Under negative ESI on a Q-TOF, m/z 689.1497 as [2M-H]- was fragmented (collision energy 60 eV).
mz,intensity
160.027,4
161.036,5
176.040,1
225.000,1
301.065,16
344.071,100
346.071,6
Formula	C16H15N3O4S
Precursor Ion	C32H29N6O8S2-
Fragments	344.071 C16H14N3O4S-, 161.036 C8H5N2O2-
Name	N-[(3-methylphenyl)methyl]-2,4-dioxo-1,2,3,4-tetrahydroquinazoline-6-sulfonamide
Smiles	Cc1cccc(CNS(=O)(=O)c2ccc3[nH]c(=O)[nH]c(=O)c3c2)c1
